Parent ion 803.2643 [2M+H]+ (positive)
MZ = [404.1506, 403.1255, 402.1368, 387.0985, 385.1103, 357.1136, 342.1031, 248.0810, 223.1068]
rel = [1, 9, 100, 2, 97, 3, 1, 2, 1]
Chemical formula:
C22H16FN5O2
Instrument:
Bruker timsTOF Pro 2
CE:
60 eV
CCS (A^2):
272.4
